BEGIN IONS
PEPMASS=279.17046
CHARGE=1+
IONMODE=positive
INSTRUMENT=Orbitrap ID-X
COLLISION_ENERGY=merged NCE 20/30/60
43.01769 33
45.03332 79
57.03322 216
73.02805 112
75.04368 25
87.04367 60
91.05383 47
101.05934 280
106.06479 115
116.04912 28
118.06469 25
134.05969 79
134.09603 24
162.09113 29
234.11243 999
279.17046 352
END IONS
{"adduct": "[M+H]+", "neutral_mass": "278.1630", "formula": "C15H22N2O3", "precursor_ion": "C15H23N2O3+", "groups": "amide, secondary amine, benzene ring", "smiles": "c1ccc(NC(=O)C2OCCOC2C)c(CNCC)c1"}
